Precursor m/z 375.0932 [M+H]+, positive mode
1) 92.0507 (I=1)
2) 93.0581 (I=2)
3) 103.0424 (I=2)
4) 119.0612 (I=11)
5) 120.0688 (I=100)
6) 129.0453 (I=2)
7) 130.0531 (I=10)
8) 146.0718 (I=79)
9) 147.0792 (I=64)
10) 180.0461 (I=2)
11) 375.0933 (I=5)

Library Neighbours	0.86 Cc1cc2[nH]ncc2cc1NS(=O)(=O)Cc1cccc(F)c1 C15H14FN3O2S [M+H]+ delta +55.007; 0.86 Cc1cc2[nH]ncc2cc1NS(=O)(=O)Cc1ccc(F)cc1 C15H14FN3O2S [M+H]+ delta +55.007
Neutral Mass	374.0849
Formula	C17H15FN4O3S
Smiles	Cc1cc2cn[nH]c2cc1NS(=O)(=O)c1cc2c(cc1F)NC(=O)CC2
Instrument	Bruker timsTOF Pro 2
Collision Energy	40 eV
